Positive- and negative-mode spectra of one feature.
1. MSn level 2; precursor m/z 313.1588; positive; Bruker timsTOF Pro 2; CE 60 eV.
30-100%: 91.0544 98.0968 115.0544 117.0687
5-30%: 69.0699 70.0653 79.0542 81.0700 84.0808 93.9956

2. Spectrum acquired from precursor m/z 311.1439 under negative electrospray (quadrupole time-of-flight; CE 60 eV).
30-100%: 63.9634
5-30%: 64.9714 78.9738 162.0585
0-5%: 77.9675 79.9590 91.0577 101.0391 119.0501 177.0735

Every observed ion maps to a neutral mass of 312.1515 from 313.1588 as [M+H]+, 312.1512 from 311.1439 as [M-H]-.
Formula: C15H24N2O3S
Fragments: from the [M-H]- precursor, 162.0585 C6H12NO2S-, 79.9590 O3S-, 78.9738 HNO2S-, 64.9714 HO2S-, 63.9634 O2S-
Smiles: CC1CCCN(S(=O)(=O)NCC(O)Cc2ccccc2)C1
Name: 1-{[(3-methylpiperidin-1-yl)sulfonyl]amino}-3-phenylpropan-2-ol
